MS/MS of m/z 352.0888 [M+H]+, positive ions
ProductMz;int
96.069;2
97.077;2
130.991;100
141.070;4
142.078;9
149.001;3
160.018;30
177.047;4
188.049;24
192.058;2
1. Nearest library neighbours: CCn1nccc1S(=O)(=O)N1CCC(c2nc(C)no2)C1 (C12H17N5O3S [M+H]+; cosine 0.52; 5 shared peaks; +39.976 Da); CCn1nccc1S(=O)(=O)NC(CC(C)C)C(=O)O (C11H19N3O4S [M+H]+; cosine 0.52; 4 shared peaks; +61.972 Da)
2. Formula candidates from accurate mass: C16H18ClN3O2S (+2.0 ppm), C11H19Cl2N7S (+4.4 ppm), C11H24ClFNO4PS (-6.0 ppm), C11H15F6N3OS (-7.1 ppm); 105 CHNOPSFCl formulas within 10 ppm
3. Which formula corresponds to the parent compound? C16H18ClN3O2S
4. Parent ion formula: C16H19ClN3O2S+
5. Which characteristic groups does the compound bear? sulfonamide; benzene ring; pyrazole; aryl chloride
6. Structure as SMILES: CCn1nccc1S(=O)(=O)N1CC=C(c2ccccc2Cl)CC1
7. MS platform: Bruker timsTOF Pro 2
8. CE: 40 eV
9. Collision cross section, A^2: 178.3
